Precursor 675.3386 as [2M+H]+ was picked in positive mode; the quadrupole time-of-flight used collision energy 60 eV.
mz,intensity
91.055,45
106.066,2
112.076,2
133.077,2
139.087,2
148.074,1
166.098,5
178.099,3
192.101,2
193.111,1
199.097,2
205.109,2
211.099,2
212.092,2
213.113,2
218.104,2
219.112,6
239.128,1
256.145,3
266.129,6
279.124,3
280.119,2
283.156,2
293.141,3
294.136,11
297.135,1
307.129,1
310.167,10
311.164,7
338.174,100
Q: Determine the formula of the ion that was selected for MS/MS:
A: C34H39N14O2+
Q: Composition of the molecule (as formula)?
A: C17H19N7O
Q: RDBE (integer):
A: 12
Q: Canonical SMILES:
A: N1(C)CC(CNc2ncnc3c2nnn3Cc2ccccc2)CC1=O
